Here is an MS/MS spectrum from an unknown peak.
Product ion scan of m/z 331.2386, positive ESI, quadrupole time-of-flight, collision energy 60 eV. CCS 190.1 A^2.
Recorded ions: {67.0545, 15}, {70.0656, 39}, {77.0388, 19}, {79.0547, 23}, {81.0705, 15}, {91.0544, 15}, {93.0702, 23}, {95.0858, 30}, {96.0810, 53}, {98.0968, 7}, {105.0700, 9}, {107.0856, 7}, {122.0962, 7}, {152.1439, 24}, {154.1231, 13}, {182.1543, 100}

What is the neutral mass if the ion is [M+H]+? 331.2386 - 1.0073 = 330.2313 Da.
The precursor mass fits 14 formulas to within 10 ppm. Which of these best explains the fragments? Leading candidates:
C13H30N8S -0.3 ppm, 97%
C20H30N2O2 +1.8 ppm, 100%
C13H27FN8O +6.5 ppm, 100%
C16H26N8 +9.9 ppm, 97%
Fragment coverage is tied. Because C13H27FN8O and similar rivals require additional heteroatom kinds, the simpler C20H30N2O2 is chosen (+1.8 ppm; RDBE 7).
The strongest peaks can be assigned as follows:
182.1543 C11H20NO+, loss of C9H11NO
152.1439 C10H18N+, loss of C10H13NO2
96.0810 C6H10N+, loss of C14H21NO2
95.0858 C7H11+, loss of C13H20N2O2
93.0702 C7H9+, loss of C13H22N2O2
81.0705 C6H9+, loss of C14H22N2O2
79.0547 C6H7+, loss of C14H24N2O2
77.0388 C6H5+, loss of C14H26N2O2; phenyl
70.0656 C4H8N+, loss of C16H23NO2
Cleaved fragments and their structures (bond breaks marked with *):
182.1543 *CN1CCC(C2CCOCC2)CC1
96.0810 *CN1CCC(*)CC1
79.0547 *c1ccccc1
77.0388 *c1ccccc1
Annotation: CN(C(=O)CCN1CCC(C2CCOCC2)CC1)c1ccccc1, C20H30N2O2
